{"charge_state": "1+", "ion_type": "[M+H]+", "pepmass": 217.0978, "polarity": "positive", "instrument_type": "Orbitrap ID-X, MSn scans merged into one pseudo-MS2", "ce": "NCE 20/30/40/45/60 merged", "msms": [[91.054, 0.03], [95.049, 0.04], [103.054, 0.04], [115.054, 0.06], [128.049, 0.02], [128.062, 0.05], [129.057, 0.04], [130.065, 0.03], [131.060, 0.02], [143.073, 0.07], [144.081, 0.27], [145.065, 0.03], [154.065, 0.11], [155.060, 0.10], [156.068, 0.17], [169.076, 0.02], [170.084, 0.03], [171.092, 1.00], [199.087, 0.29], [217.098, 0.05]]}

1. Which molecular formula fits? C12H12N2O2
2. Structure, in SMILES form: Cn1nc(C2CC2C(=O)O)c2ccccc21
